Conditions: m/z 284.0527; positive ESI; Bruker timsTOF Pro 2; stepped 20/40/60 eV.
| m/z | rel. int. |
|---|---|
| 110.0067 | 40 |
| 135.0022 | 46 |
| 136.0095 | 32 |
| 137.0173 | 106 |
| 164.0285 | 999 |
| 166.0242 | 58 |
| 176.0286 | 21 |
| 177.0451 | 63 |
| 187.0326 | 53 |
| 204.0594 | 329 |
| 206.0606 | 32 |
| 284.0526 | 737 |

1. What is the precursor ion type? [M+H]+
2. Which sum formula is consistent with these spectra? C11H13N3O2S2
3. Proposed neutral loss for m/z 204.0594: CH4O2S
4. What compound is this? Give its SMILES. CS(=O)(=O)C1CCN(c2ncnc3ccsc23)C1
5. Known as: 3-methanesulfonyl-1-{thieno[3,2-d]pyrimidin-4-yl}pyrrolidine
